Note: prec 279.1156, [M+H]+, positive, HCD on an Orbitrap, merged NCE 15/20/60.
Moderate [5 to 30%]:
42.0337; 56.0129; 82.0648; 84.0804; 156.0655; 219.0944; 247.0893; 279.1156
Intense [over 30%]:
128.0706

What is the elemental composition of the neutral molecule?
C11H16F2N2O4
Connectivity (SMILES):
COC(=O)N1CCCC1C(=O)N1CC(OC(F)F)C1
